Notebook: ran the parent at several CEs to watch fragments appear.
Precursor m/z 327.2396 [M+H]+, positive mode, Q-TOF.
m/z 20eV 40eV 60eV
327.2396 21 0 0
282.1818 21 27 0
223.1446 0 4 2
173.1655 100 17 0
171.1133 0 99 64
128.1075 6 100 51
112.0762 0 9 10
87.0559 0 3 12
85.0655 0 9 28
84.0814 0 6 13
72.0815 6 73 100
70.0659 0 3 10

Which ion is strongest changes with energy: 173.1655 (C9H21N2O+) at the low end, 72.0815 (C4H10N+) at the high end.
Q: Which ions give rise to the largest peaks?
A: 282.1818 C14H24N3O3+; 173.1655 C9H21N2O+; 171.1133 C8H15N2O2+; 128.1075 C7H14NO+; 85.0655 C5H9O+; 84.0814 C5H10N+; 72.0815 C4H10N+; 70.0659 C4H8N+
Q: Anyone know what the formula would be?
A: C16H30N4O3
Q: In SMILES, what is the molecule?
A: CC1NC(=O)CCC1NC(=O)N(CCN(C)C)CC1CCCO1
Q: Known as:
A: 3-[2-(dimethylamino)ethyl]-1-(2-methyl-6-oxopiperidin-3-yl)-3-[(oxolan-2-yl)methyl]urea
